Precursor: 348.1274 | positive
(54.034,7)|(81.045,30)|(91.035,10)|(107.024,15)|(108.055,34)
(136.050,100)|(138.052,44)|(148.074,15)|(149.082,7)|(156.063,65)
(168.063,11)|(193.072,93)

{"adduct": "[M+H]+", "candidate_formulas": "C13H16F3N5O3 (-1.2 ppm), C8H17ClF3N9O (+1.3 ppm), C10H23ClFN5O3S (+2.0 ppm), C15H20ClF2N3O2 (-3.1 ppm), C21H18ClN3 (+3.5 ppm); 34 CHNOPSFCl formulas within 5 ppm", "formula": "C13H16F3N5O3", "fragments": "193.072 C8H9N4O2+, 168.063 C6H9F3NO+, 156.063 C5H9F3NO+, 149.082 C7H9N4+, 148.074 C7H8N4+, 138.052 C5H7F3N+, 91.035 C4H5F2+, 54.034 C3H4N+", "rdbe": "7", "smiles": "Cn1c(=O)c2[nH]c(CN3CCC(O)(C(F)(F)F)C3)nc2n(C)c1=O", "instrument": "Orbitrap ID-X", "collision_energy": "60% (normalized)"}
